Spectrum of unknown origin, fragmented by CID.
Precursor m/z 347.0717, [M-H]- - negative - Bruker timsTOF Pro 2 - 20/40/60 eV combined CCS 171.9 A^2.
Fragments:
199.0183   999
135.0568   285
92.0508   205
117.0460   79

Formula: C16H16N2O5S. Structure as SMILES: NC(=O)c1ccc(S(=O)(=O)NCC(C(=O)O)c2ccccc2)cc1.
